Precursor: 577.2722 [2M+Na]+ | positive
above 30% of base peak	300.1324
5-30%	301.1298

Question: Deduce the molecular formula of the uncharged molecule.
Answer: C14H19N3O3
Question: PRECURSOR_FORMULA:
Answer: C28H38N6NaO6+
Question: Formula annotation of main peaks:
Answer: 300.1324 C14H19N3NaO3+
Question: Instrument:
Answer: Bruker timsTOF Pro 2
Question: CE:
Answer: stepped 20/40/60 eV
Question: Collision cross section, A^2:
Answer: 238.1
